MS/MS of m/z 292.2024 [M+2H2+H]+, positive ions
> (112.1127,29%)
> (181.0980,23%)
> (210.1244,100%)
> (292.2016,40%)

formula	C16H21N3O2
groups	lactam; urea; benzene ring
name	4-methyl-5-oxo-N-[(1R,2S)-2-phenylcyclopropyl]-1,4-diazepane-1-carboxamide
smiles	CN1CCN(C(=O)NC2CC2c2ccccc2)CCC1=O
instrument	Bruker timsTOF Pro 2
collision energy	20 eV
ccs	170.7
